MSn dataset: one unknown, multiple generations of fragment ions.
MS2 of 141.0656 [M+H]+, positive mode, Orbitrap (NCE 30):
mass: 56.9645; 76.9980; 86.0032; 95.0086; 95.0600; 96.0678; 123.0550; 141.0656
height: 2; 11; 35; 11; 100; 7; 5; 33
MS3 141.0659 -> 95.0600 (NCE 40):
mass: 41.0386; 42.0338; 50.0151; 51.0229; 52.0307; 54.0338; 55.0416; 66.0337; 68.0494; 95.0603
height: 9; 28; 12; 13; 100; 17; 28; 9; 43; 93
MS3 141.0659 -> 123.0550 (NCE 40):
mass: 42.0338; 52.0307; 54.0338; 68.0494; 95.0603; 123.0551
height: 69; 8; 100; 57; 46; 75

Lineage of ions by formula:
C6H9N2O2+ -(CH2O2)-> C5H7N2+
C6H9N2O2+ -(H2O)-> C6H7N2O+
{"formula": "C6H8N2O2", "name": "2-(1-methyl-1H-pyrazol-5-yl)acetic acid", "smiles": "Cn1nccc1CC(=O)O"}
